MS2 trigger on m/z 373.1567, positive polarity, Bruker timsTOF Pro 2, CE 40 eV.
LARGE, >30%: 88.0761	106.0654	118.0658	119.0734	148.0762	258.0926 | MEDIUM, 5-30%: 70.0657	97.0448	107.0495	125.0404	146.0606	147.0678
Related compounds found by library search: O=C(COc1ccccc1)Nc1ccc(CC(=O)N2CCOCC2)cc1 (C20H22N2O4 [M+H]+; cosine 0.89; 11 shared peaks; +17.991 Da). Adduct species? [M+H]+. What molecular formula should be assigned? C20H21FN2O4. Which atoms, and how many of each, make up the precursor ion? C20H22FN2O4+. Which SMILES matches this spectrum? c1cc(F)ccc1OCC(=O)Nc1ccc(CC(=O)N2CCOCC2)cc1.
